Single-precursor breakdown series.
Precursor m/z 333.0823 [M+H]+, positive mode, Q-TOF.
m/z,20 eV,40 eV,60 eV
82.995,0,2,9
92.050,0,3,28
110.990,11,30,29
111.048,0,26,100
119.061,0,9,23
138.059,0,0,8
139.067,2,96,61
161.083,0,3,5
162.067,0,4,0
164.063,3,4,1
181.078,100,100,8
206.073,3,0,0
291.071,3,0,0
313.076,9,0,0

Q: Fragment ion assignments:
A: 181.078 C9H10FN2O+, 139.067 C7H8FN2+, 119.061 C7H7N2+, 92.050 C6H6N+
Q: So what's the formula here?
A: C15H13FN4O2S
Q: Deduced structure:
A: CC(=O)Nc1ccc(F)c(NCc2noc(-c3ccsc3)n2)c1
Q: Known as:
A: N-[4-fluoro-3-({[5-(thiophen-3-yl)-1,2,4-oxadiazol-3-yl]methyl}amino)phenyl]acetamide
